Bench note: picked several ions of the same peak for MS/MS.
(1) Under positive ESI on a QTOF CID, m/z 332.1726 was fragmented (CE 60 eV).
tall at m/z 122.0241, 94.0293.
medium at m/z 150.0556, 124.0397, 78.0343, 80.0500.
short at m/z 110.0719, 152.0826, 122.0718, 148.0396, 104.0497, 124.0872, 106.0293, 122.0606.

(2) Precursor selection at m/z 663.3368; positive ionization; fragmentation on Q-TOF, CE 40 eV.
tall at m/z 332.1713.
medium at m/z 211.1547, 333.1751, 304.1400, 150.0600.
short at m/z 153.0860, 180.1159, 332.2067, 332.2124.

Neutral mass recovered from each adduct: 331.1653 from 332.1726 as [M+H]+; 331.1648 from 663.3368 as [2M+H]+.
FORMULA	C16H21N5O3
FRAGMENTS	from the [M+H]+ precursor, 150.0556 C8H8NO2+, 124.0397 C6H6NO2+, 122.0241 C6H4NO2+, 94.0293 C5H4NO+, 78.0343 C5H4N+
SMILES	CCOc1ncccc1C(=O)N(C)CC1OCCC1c1ncn[nH]1
